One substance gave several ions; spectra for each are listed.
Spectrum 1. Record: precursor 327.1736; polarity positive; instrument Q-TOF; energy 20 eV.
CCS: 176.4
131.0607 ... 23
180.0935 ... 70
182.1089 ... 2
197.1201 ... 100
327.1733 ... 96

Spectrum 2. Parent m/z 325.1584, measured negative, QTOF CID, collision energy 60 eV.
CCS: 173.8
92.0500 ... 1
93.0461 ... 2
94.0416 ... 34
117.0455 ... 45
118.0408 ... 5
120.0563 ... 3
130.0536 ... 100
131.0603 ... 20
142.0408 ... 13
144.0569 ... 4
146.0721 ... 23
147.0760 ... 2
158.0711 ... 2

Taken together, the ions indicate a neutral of 326.1663 from 327.1736 as [M+H]+; 326.1657 from 325.1584 as [M-H]-.
- Suggest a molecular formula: C17H19FN6
- Formula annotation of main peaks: from the [M+H]+ precursor, 197.1201 C9H14FN4+; 180.0935 C9H11FN3+; 131.0607 C8H7N2+
- SMILES: FC1CC(CNCc2cccc3cn[nH]c23)N(c2cccnn2)C1
